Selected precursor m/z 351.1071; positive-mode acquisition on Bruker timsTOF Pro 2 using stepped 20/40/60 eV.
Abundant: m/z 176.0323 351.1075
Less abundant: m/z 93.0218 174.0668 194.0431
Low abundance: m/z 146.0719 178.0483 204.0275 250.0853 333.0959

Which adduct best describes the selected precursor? [M+H]+
Formulas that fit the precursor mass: C19H15FN4S (-0.9 ppm), C16H13F3N4O2 (+2.2 ppm), C14H24ClN2O2PS (+3.9 ppm); 108 CHNOPSFCl formulas within 10 ppm
What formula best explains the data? C16H13F3N4O2
Which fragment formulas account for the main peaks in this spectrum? 333.0959 C16H12F3N4O+; 204.0275 C8H5F3NO2+; 176.0323 C7H5F3NO+
Can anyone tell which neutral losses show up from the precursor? H2O (water) to 333.0959
Identify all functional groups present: amide, benzene ring, pyridine, pyrazole, trifluoromethyl
Best-matching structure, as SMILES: Cc1cc2cn[nH]c2cc1NC(=O)c1cccc(OCC(F)(F)F)n1
